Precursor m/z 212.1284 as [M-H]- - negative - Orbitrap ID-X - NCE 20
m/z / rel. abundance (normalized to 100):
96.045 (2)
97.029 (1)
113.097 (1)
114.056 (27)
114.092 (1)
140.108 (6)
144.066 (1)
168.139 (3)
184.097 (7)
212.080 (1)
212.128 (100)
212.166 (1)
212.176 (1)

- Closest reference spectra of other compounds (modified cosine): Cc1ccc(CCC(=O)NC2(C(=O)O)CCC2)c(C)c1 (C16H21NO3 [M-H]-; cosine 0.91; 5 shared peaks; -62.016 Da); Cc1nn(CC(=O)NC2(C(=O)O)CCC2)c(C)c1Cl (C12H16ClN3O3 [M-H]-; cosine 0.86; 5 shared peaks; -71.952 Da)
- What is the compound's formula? C11H19NO3
- Product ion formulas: 184.097 C9H14NO3-, 140.108 C8H14NO-, 114.056 C5H8NO2-
- Which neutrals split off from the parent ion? C2H4 (ethylene) to 184.097
- What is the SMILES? CC(C)C(C)C(=O)NC1(C(=O)O)CCC1
- Name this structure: 1-(2,3-dimethylbutanamido)cyclobutane-1-carboxylic acid
